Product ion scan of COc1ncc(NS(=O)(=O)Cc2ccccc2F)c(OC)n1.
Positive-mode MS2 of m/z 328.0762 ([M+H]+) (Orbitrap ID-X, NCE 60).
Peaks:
126.0660	100 C5H8N3O+
97.0394	50 C4H5N2O+
140.0454	32 C5H6N3O2+
109.0446	28 C7H6F+
125.0582	13 C5H7N3O+
112.0503	11 C4H6N3O+
155.0689	9 C6H9N3O2+
154.0610	7 C6H8N3O2+
85.0393	5
130.9715	4
96.0553	3 C4H6N3+
99.0550	2 C4H7N2O+
